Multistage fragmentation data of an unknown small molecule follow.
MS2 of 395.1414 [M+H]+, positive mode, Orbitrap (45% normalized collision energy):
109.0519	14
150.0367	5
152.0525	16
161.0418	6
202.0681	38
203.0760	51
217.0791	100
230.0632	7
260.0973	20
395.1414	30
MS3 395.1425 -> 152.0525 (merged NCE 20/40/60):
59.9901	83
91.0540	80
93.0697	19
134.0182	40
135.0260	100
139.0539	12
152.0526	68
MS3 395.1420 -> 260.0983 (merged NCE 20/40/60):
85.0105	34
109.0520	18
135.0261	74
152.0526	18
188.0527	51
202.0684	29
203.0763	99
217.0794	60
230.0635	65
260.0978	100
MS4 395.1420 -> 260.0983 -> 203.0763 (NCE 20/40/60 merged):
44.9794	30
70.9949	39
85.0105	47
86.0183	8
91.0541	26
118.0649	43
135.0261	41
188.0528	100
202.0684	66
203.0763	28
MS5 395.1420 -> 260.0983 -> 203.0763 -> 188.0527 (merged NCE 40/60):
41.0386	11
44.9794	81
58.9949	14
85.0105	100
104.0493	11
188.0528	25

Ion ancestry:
C22H23N2O3S+ -(C8H7O2)-> C14H16N2OS+ -(C2H3NO)-> C12H13NS+ -(CH3)-> C11H10NS+
Q: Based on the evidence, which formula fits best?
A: C22H22N2O3S
Q: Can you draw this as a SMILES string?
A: CC(=O)c1ccc(OCC(=O)NCc2sc(-c3ccccc3C)nc2C)cc1
